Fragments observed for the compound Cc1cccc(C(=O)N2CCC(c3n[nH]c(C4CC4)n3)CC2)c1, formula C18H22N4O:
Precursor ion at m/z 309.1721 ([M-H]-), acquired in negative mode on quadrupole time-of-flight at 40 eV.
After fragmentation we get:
[162.1033,100.0] [C9H12N3-] [174.1038,41.7] [C10H12N3-] [309.1730,36.7] [C18H21N4O-] [134.0618,25.8] [C8H8NO-] [147.0799,22.2] [C10H11O-]
Collision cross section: 187.8
